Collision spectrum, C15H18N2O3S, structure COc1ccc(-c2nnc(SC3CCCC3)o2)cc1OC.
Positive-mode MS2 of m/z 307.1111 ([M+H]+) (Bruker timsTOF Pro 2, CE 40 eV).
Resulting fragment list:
peaks:
- [77.039, 32, "C6H5+"]
- [122.037, 31, "C7H6O2+"]
- [137.060, 97, "C8H9O2+"]
- [148.041, 57]
- [163.063, 215]
- [165.055, 999]
- [180.012, 35]
- [180.067, 20]
- [181.019, 38]
- [181.074, 81]
- [190.050, 23, "C10H8NO3+"]
- [191.046, 42, "C9H7N2O3+"]
- [194.028, 68]
- [196.043, 25]
- [206.069, 24, "C10H10N2O3+"]
- [239.048, 83, "C10H11N2O3S+"]
Ion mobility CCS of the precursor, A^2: 175.9
